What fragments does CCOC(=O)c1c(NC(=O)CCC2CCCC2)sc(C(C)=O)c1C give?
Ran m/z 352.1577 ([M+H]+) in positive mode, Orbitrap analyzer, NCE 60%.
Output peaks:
43.0177/16
55.0540/6
79.0539/16
81.0696/3
107.0851/3
140.0161/20
182.0267/100
200.0373/31
228.0687/4
